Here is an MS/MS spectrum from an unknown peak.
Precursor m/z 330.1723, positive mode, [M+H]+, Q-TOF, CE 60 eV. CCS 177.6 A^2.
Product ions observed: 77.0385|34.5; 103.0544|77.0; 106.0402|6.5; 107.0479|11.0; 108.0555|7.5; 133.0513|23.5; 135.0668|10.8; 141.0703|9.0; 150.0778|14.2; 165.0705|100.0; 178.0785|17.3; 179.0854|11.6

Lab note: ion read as [M+H]+, so M = 330.1723 - 1.0073 = 329.1650 Da.
Even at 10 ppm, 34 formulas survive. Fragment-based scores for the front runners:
C17H20FN5O -0.5 ppm, 100%
C20H19N5 +3.0 ppm, 100%
C17H23N5S -7.3 ppm, 100%
Candidate C20H19N5 preferred (+3.0 ppm, RDBE 14); candidates such as C17H23N5S achieve the same coverage only with more heteroatom kinds.
Breaking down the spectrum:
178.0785 C14H10+, loss of C6H10N5
165.0705 C13H9+, loss of C7H11N5
133.0513 C6H5N4+, loss of C14H15N
103.0544 C8H7+, loss of C12H13N5
77.0385 C6H5+, loss of C14H15N5; phenyl
Substructure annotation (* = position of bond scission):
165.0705 *C(c1ccccc1)c1ccccc1
133.0513 *c1ncnc2c1ncn2C
Formula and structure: C20H19N5; Cn1cnc2c(NCC(c3ccccc3)c3ccccc3)ncnc21
